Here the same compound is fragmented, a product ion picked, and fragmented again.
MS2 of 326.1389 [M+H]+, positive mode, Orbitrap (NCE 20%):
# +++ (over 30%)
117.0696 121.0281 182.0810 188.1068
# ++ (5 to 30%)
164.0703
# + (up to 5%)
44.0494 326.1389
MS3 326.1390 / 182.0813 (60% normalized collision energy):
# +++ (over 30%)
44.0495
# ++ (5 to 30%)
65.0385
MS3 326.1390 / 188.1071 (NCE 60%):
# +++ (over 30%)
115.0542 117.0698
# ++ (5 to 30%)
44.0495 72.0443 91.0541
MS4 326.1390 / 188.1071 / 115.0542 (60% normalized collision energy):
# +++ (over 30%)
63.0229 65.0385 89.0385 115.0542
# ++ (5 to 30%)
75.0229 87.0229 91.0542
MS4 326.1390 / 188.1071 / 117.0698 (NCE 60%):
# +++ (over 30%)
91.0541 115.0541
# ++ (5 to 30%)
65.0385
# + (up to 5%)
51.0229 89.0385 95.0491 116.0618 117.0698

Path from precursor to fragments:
C19H20NO4+, minus C10H8O gives C9H12NO3+
C19H20NO4+, minus C7H6O3 gives C12H14NO+, minus C3H7NO gives C9H7+
C19H20NO4+, minus C7H6O3 gives C12H14NO+, minus C3H5NO gives C9H9+
formula: C19H19NO4
smiles: c1(C(=O)O)ccc(OCCNC(=O)C2CCc3ccccc32)cc1
